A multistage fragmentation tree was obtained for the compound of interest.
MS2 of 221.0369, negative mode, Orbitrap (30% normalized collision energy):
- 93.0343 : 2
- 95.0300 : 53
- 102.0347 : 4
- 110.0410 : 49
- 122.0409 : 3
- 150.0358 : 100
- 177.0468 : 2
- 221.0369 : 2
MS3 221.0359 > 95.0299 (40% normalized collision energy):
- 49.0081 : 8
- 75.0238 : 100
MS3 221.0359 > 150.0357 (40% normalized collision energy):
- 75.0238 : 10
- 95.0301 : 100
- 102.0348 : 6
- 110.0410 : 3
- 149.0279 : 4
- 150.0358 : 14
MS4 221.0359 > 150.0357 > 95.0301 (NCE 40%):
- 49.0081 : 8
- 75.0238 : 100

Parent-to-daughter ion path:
C10H6FN2O3- -(C4H2N2O3)-> C6H4F-
Adduct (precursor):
[M-H]-
What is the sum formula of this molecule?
C10H7FN2O3
Any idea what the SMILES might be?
O=C(O)c1nn(-c2cccc(F)c2)cc1O
